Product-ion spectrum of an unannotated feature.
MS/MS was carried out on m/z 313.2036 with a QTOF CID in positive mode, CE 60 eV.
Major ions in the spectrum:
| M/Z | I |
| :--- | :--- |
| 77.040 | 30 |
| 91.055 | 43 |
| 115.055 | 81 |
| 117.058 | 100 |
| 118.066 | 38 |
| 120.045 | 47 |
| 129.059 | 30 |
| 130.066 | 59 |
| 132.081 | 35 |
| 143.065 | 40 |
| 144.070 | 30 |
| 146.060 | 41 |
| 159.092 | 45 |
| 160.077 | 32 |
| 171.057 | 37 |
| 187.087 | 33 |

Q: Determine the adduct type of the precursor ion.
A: [M+H]+
Q: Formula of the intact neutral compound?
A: C18H24N4O
Q: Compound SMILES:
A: COc1ccccc1-n1nccc1CN1CC2CCCNC2C1
Q: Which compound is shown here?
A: 5-{[(4aS,7aS)-octahydro-1H-pyrrolo[3,4-b]pyridin-6-yl]methyl}-1-(2-methoxyphenyl)-1H-pyrazole
